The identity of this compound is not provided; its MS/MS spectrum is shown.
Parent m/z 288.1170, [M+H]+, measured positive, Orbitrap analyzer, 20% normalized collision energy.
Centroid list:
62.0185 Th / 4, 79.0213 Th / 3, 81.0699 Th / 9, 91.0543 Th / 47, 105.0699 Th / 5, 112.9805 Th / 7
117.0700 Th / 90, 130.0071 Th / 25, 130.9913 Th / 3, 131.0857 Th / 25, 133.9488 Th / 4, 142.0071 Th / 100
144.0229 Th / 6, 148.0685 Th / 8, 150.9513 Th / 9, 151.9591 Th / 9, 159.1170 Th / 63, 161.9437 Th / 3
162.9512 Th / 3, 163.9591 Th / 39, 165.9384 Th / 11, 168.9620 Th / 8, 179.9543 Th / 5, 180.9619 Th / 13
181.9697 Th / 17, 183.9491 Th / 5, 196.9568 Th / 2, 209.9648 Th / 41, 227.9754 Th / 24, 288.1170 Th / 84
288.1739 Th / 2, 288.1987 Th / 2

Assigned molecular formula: C15H17N3OS
Putative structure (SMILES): O=C(c1cnsn1)N1CCCC1CCc1ccccc1
